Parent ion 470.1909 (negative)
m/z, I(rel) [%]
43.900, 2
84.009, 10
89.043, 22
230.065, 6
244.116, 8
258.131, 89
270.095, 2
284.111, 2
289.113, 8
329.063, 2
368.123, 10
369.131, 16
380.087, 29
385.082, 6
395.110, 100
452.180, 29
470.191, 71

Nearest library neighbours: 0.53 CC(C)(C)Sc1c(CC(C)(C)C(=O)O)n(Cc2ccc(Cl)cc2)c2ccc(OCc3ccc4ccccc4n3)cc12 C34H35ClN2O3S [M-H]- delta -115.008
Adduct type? [M-H]-
From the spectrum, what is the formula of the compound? C27H34ClNO2S
What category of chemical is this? N-alkylindoles
Connectivity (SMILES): CC(C)c1ccc2c(c1)c(SC(C)(C)C)c(CC(C)(C)C(=O)O)n2Cc1ccc(Cl)cc1
Instrument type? Orbitrap ID-X
Energy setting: NCE 30%
